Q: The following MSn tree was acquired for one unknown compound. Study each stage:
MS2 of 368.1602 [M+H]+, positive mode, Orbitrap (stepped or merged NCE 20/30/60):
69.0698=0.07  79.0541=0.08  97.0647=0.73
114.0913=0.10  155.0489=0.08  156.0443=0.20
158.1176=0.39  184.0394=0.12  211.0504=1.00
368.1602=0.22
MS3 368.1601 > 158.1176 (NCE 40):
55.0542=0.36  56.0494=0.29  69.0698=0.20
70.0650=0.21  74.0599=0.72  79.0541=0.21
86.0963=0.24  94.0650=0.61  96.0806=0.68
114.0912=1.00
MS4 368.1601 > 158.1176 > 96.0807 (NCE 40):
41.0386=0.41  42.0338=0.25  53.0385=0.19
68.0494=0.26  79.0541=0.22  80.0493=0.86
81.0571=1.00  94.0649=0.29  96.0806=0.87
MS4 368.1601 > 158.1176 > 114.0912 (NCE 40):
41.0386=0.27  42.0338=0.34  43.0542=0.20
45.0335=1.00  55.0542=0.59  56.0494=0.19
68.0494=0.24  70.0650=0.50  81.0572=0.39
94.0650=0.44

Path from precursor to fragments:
C20H22N3O4+ -(C12H6N2O2)-> C8H16NO2+ -(C2H6O2)-> C6H10N+
C20H22N3O4+ -(C12H6N2O2)-> C8H16NO2+ -(C2H4O)-> C6H12NO+
Formula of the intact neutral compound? C20H21N3O4
Structure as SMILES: O=C(c1cn[nH]c1-c1cc2ccccc2o1)N1CCOC2(CCCOC2)C1
